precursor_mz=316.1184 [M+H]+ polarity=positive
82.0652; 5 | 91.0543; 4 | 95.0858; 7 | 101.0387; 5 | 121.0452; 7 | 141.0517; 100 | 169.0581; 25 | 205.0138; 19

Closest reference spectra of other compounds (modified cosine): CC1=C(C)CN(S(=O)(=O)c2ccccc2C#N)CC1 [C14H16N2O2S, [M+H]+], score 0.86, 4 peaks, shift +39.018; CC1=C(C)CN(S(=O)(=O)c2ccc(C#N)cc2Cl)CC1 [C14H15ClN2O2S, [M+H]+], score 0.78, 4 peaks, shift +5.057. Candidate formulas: C15H19F2NO2S (+2.1 ppm), C18H13N5O (-2.8 ppm), C10H20ClF2N5S (+4.8 ppm), C21H17NS (+9.4 ppm), C13H13N7O3 (+10.0 ppm); 47 CHNOPSFCl formulas within 10 ppm. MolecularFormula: C15H19F2NO2S. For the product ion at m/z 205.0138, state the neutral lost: C7H13N. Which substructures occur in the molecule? sulfonamide, benzene ring, pyrrolidine. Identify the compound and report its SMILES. CC(F)(F)c1ccc(S(=O)(=O)N2CCC3CCCC32)cc1. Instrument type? Bruker timsTOF Pro 2. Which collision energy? 40 eV. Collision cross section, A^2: 167.4.
